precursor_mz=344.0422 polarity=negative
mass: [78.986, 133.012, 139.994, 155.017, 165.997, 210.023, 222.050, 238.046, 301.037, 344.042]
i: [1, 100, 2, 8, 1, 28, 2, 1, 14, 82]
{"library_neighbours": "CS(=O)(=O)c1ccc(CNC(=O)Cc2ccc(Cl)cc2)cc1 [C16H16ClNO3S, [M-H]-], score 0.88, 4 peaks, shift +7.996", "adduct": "[M-H]-", "formula": "C17H15NO3S2", "rdbe": "11", "smiles": "CS(=O)(=O)c1ccc(CNC(=O)c2csc3ccccc23)cc1", "name": "N-[(4-methanesulfonylphenyl)methyl]-1-benzothiophene-3-carboxamide", "instrument": "Bruker timsTOF Pro 2", "collision_energy": "stepped 20/40/60 eV", "ccs": "185.0"}
